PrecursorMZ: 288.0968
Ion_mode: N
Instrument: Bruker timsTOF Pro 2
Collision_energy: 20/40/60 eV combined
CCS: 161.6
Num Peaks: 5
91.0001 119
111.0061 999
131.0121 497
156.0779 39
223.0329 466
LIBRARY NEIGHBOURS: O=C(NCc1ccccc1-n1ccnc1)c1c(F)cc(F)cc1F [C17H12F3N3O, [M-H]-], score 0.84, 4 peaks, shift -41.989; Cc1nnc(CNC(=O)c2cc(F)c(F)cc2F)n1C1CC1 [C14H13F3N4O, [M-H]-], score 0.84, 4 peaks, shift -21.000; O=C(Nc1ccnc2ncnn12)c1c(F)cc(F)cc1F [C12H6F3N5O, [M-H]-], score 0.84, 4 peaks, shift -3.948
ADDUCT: [M-H]-
FORMULA: C12H14F3N3O2
FRAGMENTS: 223.0329 C10H5F2N2O2-, 156.0779 C6H10N3O2-, 131.0121 C6H2F3-
SMILES: CN(C)C(=O)NCCNC(=O)c1cc(F)c(F)cc1F
